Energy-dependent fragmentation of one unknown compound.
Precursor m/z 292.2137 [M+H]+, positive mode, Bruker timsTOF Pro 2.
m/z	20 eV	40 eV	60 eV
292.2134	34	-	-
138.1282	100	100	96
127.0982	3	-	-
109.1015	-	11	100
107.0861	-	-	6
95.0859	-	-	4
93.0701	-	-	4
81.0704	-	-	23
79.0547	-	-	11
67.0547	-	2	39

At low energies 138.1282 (C9H16N+) dominates the spectrum; 109.1015 (C8H13+) does so at high energies.
Formula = C15H25N5O
Smiles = CCn1cc(CNC(=O)C2NCCC3CCCCC32)nn1
